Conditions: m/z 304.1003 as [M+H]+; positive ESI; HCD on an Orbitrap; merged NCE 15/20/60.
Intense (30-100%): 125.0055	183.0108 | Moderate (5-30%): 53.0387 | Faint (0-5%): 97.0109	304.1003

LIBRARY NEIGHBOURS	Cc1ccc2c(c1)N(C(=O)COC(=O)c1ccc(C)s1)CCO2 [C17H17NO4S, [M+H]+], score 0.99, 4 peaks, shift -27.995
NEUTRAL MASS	303.0929
CANDIDATE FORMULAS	C16H17NO3S (+0.4 ppm), C13H18FNO4S (-3.4 ppm), C9H11F6N5 (+3.8 ppm); 23 CHNOPSFCl formulas within 5 ppm
FORMULA	C16H17NO3S
GROUPS	ester, amide, benzene ring, thiophene
SMILES	CCN(C(=O)COC(=O)c1ccc(C)s1)c1ccccc1
